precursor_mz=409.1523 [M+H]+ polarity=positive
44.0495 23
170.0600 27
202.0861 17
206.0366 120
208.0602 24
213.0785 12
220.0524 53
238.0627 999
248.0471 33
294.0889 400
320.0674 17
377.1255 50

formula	C20H25ClN2O5
precursor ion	C20H26ClN2O5+
fragments	294.0889 C15H17ClNO3+, 238.0627 C12H13ClNO2+, 206.0366 C11H9ClNO+
rdbe	9
class	Pyridines and derivatives / Hydropyridines
smiles	CCOC(=O)C1=C(COCCN)NC(C)=C(C(=O)OC)C1c1ccccc1Cl
name	Levamlodipine
instrument	Orbitrap ID-X
collision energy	NCE 20%
